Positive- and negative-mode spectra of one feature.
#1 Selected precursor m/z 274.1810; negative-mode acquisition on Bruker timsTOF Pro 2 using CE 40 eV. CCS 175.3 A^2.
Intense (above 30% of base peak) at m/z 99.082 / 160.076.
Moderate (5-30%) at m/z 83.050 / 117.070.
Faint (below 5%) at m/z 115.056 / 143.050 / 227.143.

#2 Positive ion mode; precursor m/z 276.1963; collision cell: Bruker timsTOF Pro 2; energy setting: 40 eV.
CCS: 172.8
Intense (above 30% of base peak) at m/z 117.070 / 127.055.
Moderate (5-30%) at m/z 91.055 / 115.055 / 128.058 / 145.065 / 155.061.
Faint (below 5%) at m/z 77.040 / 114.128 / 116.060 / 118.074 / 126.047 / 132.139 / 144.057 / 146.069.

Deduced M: 275.1883 from 274.1810 as [M-H]-; 275.1890 from 276.1963 as [M+H]+.
{"formula": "C17H25NO2", "fragments": "from the [M-H]- precursor, 160.076 C10H10NO-; 117.070 C9H9-; 99.082 C6H11O-; 83.050 C5H7O-", "name": "(1S,2S)-N-(2,2-diethyl-3-hydroxypropyl)-2-phenylcyclopropane-1-carboxamide", "smiles": "c1ccccc1C1CC1C(=O)NCC(CC)(CC)CO"}
